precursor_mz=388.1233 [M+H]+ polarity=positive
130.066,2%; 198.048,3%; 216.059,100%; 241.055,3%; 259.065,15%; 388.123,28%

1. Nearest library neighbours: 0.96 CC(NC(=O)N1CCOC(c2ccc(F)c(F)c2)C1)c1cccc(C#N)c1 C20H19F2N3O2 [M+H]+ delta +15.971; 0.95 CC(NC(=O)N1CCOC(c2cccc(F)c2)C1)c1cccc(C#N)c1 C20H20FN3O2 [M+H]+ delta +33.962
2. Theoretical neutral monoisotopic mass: 387.1150
3. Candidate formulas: C21H17N5OS (+1.7 ppm), C20H19ClFN3O2 (+2.7 ppm), C16H17F4N5S (+5.0 ppm), C16H15ClFN9 (+9.6 ppm); 125 CHNOPSFCl formulas within 10 ppm
4. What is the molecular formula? C20H19ClFN3O2
5. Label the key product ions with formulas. 259.065 C11H13ClFN2O2+; 216.059 C10H12ClFNO+
6. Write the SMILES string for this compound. CC(NC(=O)N1CCOC(c2ccc(F)c(Cl)c2)C1)c1cccc(C#N)c1
7. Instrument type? Bruker timsTOF Pro 2
8. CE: 20 eV
9. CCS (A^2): 194.2
